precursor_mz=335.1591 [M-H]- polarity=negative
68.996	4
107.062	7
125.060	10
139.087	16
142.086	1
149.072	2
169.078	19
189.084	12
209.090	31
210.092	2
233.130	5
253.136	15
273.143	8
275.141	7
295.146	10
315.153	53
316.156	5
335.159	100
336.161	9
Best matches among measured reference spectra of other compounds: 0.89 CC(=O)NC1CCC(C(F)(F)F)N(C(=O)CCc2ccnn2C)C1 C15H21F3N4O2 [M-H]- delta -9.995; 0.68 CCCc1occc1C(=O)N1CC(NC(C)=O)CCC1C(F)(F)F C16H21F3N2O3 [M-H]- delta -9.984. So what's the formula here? C15H23F3N2O3. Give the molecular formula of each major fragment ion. 315.153 C15H21F2N2O3-; 295.146 C15H20FN2O3-; 253.136 C13H18FN2O2-; 209.090 C8H12F3N2O-; 189.084 C8H11F2N2O-; 169.078 C8H10FN2O-; 139.087 C7H11N2O-; 125.060 C7H9O2-. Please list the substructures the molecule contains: amide; piperidine; trifluoromethyl. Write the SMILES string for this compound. CC(=O)NC1CCC(C(F)(F)F)N(C(=O)CC2CCOCC2)C1. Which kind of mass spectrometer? Bruker timsTOF Pro 2. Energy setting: stepped 20/40/60 eV. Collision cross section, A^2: 171.7.
